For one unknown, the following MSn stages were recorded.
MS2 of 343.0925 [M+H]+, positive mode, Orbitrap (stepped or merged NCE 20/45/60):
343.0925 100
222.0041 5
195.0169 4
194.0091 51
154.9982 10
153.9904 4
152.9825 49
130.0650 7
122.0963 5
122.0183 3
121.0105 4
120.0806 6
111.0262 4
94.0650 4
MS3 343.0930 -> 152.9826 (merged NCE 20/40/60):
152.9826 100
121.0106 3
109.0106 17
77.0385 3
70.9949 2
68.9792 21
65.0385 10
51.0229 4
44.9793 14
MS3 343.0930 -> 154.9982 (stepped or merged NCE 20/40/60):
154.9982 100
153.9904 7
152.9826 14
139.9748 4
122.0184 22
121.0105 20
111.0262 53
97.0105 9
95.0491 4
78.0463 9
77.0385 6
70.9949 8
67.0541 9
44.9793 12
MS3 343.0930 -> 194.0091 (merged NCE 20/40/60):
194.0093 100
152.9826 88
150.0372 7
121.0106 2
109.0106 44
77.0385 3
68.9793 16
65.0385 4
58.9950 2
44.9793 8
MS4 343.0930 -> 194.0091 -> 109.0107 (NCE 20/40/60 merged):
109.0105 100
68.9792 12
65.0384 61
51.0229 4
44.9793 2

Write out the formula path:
C18H19N2OS2+ -(C9H11NO)-> C9H8NS2+
1. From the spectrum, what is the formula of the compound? C18H18N2OS2
2. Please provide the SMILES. CCc1ccccc1NC(=O)Cc1sc(C)nc1-c1cccs1
